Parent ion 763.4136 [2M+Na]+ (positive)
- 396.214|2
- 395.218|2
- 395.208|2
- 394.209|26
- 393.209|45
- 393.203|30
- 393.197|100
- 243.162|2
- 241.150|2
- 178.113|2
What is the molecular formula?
C19H26N6O2
Functional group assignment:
amide, tertiary amine, pyrrolidine, pyrimidine
Proposed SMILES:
Cc1nc(C(=O)N2CCc3nocc3C2)nc(N2CCC(N(C)C)C2)c1C
MS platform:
Bruker timsTOF Pro 2
Energy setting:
40 eV
Collision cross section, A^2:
275.6
